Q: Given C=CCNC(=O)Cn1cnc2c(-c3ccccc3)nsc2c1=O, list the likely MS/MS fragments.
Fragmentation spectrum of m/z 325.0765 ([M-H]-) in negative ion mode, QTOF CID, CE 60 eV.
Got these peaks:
MZ  height  annotation
70.983  0.05
81.976  0.94
83.991  0.15
111.003  0.20
121.994  1.00
160.022  0.06
185.018  0.06
228.024  0.46  C11H6N3OS-
CCS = 172.3
